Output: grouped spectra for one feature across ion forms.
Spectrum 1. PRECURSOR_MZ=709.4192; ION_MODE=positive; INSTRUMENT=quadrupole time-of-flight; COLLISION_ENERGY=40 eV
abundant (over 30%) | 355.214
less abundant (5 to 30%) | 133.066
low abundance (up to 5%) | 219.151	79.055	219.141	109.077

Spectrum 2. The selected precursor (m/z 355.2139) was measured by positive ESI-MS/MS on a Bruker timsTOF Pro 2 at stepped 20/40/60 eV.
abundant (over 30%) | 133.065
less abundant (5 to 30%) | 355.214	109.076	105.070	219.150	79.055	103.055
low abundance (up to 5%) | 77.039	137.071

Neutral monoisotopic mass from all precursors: 354.2060 from 709.4192 as [2M+H]+, 354.2066 from 355.2139 as [M+H]+.
Q: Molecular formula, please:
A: C20H26N4O2
Q: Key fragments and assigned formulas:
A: from the [2M+H]+ precursor, 355.214 C20H27N4O2+; 133.066 C9H9O+
Q: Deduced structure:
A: CCc1ccc(C(=O)N2CCN(C(=O)Cc3c(C)n[nH]c3C)CC2)cc1
